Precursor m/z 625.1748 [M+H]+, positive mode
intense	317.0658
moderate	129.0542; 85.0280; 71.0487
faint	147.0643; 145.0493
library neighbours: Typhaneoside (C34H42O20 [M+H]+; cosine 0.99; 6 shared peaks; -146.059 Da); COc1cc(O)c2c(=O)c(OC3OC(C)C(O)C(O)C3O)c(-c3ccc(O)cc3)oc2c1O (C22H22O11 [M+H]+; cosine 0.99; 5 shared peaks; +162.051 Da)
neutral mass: 624.1690
formula: C28H32O16
fragments: 317.0658 C16H13O7+; 129.0542 C6H9O3+; 85.0280 C4H5O2+; 71.0487 C4H7O+
class: Flavonoid glycosides
np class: Shikimates and Phenylpropanoids; Flavonoids; Flavonols
groups: phenol, alcohol, methoxy, glycoside, benzene ring
name: Isorhamnetin 3-neohesperidoside
smiles: COc1cc(-c2oc3cc(O)cc(O)c3c(=O)c2OC2OC(CO)C(O)C(O)C2OC2OC(C)C(O)C(O)C2O)ccc1O
instrument: Orbitrap ID-X
collision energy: NCE 20%
